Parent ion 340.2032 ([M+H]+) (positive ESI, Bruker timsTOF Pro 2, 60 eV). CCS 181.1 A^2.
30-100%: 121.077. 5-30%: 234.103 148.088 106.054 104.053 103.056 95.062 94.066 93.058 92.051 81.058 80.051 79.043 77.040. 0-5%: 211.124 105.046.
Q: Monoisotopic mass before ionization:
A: 339.1947
Q: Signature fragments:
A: 77.040 = phenyl
Q: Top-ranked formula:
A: C20H25N3O2
Q: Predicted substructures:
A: amide; aniline nitrogen; benzene ring; pyridine; morpholine
Q: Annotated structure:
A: CN(C)c1ccnc(C(=O)N2CC(c3ccccc3)OCC2(C)C)c1
Q: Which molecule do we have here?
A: 2-(5,5-dimethyl-2-phenylmorpholine-4-carbonyl)-N,N-dimethylpyridin-4-amine
